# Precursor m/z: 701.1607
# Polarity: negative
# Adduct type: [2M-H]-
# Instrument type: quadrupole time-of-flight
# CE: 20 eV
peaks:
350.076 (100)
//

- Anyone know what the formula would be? C16H12F3N3O3
